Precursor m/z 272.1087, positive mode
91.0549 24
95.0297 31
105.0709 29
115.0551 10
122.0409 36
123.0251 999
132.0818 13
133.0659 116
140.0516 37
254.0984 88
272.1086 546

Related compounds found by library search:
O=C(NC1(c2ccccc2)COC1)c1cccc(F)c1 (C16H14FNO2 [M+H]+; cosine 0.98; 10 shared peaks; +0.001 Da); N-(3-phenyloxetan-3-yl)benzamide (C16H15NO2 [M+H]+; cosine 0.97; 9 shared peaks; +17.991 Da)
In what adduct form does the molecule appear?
[M+H]+
Elemental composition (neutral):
C16H14FNO2
Which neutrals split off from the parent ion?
H2O (water) to 254.0984
Best-matching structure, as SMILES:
O=C(NC1(c2ccccc2)COC1)c1ccc(F)cc1
MS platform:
Bruker timsTOF Pro 2
Which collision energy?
20 eV
CCS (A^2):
159.9
